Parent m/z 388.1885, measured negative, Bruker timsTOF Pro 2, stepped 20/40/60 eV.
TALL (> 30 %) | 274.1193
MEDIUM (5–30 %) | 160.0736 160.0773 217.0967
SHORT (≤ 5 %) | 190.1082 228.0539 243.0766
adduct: [M+HCOO]-
neutral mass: 343.1896
precursor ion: C20H26N3O5-
fragments: 274.1193 C14H16N3O3-; 243.0766 C13H11N2O3-; 217.0967 C12H13N2O2-; 160.0773 C10H10NO-
formula: C19H25N3O3
rdbe: 9
groups: amide; lactam; benzene ring
smiles: O=C(c1ccc2c(c1)CCC(=O)N2C)N(CCC(=C)C)CC(=O)NC
name: N-methyl-2-[1-(1-methyl-2-oxo-1,2,3,4-tetrahydroquinolin-6-yl)-N-(3-methylbut-3-en-1-yl)formamido]acetamide
